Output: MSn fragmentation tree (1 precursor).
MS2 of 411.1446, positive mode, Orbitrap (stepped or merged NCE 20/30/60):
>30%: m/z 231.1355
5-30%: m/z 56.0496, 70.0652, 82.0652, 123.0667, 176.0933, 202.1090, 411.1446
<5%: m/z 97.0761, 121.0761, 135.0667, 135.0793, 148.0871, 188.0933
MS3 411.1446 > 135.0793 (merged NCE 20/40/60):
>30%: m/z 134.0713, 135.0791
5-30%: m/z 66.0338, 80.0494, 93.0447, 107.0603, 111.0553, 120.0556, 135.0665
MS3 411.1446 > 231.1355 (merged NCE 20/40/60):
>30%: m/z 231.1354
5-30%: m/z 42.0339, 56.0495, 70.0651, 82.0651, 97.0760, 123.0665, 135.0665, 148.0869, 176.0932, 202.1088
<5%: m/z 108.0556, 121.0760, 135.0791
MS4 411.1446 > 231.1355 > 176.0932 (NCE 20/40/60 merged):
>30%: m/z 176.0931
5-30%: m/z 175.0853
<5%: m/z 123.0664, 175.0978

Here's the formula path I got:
C19H20ClN8O+ -(C8H5ClN2O)-> C11H15N6+ -(C3H5N)-> C8H10N5+
How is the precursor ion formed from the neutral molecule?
[M+H]+
Give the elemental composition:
C19H19ClN8O
Top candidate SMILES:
Cc1nc2cncc(N3CCN(Cc4nc5ccc(Cl)cc5c(=O)[nH]4)CC3)n2n1
